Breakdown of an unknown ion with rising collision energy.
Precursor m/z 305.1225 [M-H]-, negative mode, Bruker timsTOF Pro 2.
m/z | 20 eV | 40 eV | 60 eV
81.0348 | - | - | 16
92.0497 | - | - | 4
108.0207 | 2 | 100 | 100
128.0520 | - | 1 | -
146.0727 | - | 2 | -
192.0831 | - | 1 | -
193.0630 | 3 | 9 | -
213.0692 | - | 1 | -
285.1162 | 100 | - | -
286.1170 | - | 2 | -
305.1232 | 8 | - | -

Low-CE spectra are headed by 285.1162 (C15H14FN4O-); high-CE spectra are headed by 108.0207 (C4H2N3O-).
Major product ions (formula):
285.1162 C15H14FN4O-; 108.0207 C4H2N3O-; 81.0348 C5H5O-
What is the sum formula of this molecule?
C15H16F2N4O
Canonical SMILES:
O=C(Nc1cnn(Cc2ccncc2)c1)C1CCC(F)(F)C1
What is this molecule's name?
3,3-difluoro-N-{1-[(pyridin-4-yl)methyl]-1H-pyrazol-4-yl}cyclopentane-1-carboxamide
